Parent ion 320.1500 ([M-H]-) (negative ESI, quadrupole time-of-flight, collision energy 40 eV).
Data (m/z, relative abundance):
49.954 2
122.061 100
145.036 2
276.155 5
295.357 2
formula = C17H23NO5
smiles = COc1cc(NC(=O)COC2CCCC(C)C2)ccc1C(=O)O
